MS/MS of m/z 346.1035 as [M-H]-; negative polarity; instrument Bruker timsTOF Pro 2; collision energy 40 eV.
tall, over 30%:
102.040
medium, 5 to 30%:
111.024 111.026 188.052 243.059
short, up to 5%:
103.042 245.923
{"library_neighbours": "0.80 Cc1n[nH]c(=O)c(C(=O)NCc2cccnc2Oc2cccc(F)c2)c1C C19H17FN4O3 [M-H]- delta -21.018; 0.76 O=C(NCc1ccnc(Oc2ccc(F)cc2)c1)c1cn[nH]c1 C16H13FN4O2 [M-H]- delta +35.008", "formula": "C17H18FN3O2S", "fragments": "188.052 C11H7FNO-; 102.040 C4H8NS-", "smiles": "O=C(NCc1ccc(Oc2ccc(F)cc2)nc1)N1CCSCC1"}
